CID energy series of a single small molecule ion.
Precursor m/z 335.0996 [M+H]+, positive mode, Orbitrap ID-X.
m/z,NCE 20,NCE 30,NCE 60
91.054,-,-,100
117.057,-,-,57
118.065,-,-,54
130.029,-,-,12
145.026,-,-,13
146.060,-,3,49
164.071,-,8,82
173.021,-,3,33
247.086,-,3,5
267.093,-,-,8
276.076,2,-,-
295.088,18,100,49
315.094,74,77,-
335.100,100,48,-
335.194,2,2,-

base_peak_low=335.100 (C17H14F3N2O2+); base_peak_high=91.054 (C7H7+)
1. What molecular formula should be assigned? C17H13F3N2O2
2. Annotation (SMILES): CN1C(=O)Cc2cc(NC(=O)c3ccccc3C(F)(F)F)ccc21
